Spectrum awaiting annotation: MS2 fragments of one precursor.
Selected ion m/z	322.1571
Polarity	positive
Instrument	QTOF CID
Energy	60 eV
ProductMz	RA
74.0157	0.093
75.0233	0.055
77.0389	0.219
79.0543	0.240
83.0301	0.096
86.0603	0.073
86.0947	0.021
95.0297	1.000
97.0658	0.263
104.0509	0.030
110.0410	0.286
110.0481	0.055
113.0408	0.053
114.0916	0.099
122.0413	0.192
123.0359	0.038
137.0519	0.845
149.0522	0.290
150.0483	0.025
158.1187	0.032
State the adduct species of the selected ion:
[M+H]+
MolecularFormula:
C16H20FN3O3
Give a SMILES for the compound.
CN(Cc1nc(-c2ccc(F)cc2)no1)C1(CO)CCOCC1
What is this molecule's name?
[4-({[3-(4-fluorophenyl)-1,2,4-oxadiazol-5-yl]methyl}(methyl)amino)oxan-4-yl]methanol
